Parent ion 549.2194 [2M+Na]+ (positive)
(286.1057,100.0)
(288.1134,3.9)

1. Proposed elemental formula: C14H17NO4
2. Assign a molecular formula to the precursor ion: C28H34N2NaO8+
3. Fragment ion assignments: 286.1057 C14H17NNaO4+
4. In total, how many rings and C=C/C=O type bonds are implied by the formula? 7
5. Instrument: Bruker timsTOF Pro 2
6. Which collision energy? 20 eV
7. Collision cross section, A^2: 215.1
